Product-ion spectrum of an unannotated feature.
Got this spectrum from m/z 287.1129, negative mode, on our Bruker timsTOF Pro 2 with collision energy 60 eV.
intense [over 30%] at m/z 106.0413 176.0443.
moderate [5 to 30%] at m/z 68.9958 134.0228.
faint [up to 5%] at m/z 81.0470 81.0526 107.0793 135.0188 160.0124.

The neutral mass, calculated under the [M-H]- assumption, is 287.1129 + 1.0073 = 288.1202 Da.
The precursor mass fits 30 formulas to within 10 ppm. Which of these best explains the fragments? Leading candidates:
C12H15F3N4O +1.3 ppm, 99%
C10H12N10O +2.2 ppm, 89%
C10H20N6S2 +3.8 ppm, 89%
C10H20F3N2O2P -4.4 ppm, 98%
Candidate C12H15F3N4O preferred (+1.3 ppm, RDBE 6); candidates such as C10H20F3N2O2P achieve the same coverage only with more heteroatom kinds.
Explaining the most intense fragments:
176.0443 C6H5F3N3-, loss of C6H9NO
160.0124 C5HF3N3-, loss of C7H13NO
106.0413 C5H4N3-, loss of C7H10F3NO
68.9958 CF3-, loss of C11H14N4O
Substructure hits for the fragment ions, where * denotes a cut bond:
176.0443 *Nc1nc(C)cc(C(F)(F)F)n1
160.0124 *Nc1nc(*)cc(C(F)(F)F)n1
106.0413 *Nc1nc(*)cc(C)n1
68.9958 *C(F)(F)F
Here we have 6-methyl-5-{[4-methyl-6-(trifluoromethyl)pyrimidin-2-yl]amino}piperidin-2-one, C12H15F3N4O, whose SMILES is Cc1cc(C(F)(F)F)nc(NC2CCC(=O)NC2C)n1.
